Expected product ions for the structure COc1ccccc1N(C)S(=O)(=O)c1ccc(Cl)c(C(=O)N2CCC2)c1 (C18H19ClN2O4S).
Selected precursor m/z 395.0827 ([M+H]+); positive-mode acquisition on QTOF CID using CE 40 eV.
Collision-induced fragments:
```
- 94.0655 7 "C6H8N+"
- 122.0607 78 "C7H8NO+"
- 137.0843 100
- 195.0452 8
```
